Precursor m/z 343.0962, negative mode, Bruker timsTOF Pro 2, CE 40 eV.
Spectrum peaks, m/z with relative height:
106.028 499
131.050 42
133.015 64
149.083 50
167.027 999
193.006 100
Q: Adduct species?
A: [M-H]-
Q: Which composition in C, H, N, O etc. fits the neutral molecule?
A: C17H17ClN4O2
Q: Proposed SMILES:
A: CC(C)n1cc(C#N)c(NC(=O)C2CCOc3ccc(Cl)cc32)n1
